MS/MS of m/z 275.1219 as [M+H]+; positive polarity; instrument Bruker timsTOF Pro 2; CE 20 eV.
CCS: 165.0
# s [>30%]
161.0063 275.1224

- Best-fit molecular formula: C15H18N2OS
- Precursor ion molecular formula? C15H19N2OS+
- Please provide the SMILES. CNCC1CCN(C(=O)c2ccc3sccc3c2)C1
